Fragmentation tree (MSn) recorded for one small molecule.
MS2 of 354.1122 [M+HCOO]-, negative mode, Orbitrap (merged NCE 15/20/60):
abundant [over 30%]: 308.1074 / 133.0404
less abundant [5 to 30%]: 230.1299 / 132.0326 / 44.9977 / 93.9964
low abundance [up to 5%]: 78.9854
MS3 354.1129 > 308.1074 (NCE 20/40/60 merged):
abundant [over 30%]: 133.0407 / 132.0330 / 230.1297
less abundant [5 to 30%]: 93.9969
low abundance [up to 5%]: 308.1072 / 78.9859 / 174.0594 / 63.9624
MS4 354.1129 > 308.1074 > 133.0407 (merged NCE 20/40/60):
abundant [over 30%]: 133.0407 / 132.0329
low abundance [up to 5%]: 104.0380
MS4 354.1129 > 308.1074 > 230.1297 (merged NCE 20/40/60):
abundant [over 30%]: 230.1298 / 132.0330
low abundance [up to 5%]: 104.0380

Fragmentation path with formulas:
C15H20N3O5S- -(CH2O2)-> C14H18N3O3S- -(C7H13NO2S)-> C7H5N2O-
C15H20N3O5S- -(CH2O2)-> C14H18N3O3S- -(CH2O2S)-> C13H16N3O-
Question: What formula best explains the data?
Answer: C14H19N3O3S
Question: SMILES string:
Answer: CS(=O)(=O)N1CCC(CNc2nc3ccccc3o2)CC1
